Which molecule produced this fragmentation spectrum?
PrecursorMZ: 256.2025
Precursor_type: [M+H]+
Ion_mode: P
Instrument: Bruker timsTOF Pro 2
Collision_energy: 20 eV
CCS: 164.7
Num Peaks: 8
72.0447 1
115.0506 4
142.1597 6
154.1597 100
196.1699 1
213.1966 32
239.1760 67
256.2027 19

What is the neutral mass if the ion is [M+H]+? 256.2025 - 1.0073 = 255.1952 Da.
No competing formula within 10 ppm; C13H25N3O2 fits at +2.1 ppm with RDBE 3.
Fragment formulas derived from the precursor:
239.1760 C13H23N2O2+, loss of ammonia (H3N)
213.1966 C12H25N2O+, loss of isocyanic acid (CHNO)
154.1597 C10H20N+, loss of C3H6N2O2
142.1597 C9H20N+, loss of C4H6N2O2
115.0506 C4H7N2O2+, loss of C9H19N
Substructures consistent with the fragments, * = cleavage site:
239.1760 *C(=O)NC(=O)CCN1CCCC(CCC)CC1
213.1966 *NC(=O)CCN1CCCC(CCC)CC1
154.1597 *CN1CCCC(CCC)CC1
142.1597 *N1CCCC(CCC)CC1
Compound: CCCC1CCCN(CCC(=O)NC(N)=O)CC1; Formula: C13H25N3O2
